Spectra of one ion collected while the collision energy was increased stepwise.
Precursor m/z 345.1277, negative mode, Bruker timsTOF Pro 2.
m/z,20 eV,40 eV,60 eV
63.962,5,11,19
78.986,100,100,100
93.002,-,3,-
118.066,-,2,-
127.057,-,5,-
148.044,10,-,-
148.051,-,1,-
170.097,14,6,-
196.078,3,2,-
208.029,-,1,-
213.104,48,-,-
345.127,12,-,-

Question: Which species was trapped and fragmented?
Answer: [M-H]-
Question: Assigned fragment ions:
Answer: 213.104 C13H13N2O-; 170.097 C12H12N-; 78.986 CH3O2S-; 63.962 O2S-
Question: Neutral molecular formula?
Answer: C18H22N2O3S
Question: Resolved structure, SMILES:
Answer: C1C(S(C)(=O)=O)CCN1C(=O)NC(C)c1ccc2ccccc2c1
